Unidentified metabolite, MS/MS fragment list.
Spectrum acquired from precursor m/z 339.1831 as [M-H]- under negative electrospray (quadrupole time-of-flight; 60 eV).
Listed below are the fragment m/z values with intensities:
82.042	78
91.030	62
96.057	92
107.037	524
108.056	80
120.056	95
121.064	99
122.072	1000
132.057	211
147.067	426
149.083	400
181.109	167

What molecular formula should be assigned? C19H24N4O2. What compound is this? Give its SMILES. COC1CC(c2nc(C)n[nH]2)N(C(=O)CCC=Cc2ccccc2)C1. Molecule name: 1-[(2S,4R)-4-methoxy-2-(3-methyl-1H-1,2,4-triazol-5-yl)pyrrolidin-1-yl]-5-phenylpent-4-en-1-one.
